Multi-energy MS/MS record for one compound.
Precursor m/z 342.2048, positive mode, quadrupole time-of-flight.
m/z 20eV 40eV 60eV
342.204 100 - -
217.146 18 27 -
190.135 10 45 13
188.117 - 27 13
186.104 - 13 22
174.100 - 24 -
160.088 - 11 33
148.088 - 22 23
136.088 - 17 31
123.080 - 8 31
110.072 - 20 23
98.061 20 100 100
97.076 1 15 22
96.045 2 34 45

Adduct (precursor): [M+H]+. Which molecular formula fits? C17H23N7O. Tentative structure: Cc1c(C(=O)N2CC(c3nc(C4CC4)n[nH]3)C(C3CC3)C2)nnn1C.
